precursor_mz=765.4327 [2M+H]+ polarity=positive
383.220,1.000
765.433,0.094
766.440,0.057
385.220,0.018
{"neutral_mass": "382.2117", "formula": "C20H26N6O2", "fragments": "383.220 C20H27N6O2+", "instrument": "Bruker timsTOF Pro 2", "collision_energy": "20 eV", "ccs": "286.1"}
